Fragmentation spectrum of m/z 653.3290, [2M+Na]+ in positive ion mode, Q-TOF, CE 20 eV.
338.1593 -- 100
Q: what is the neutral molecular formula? C16H21N5O2.
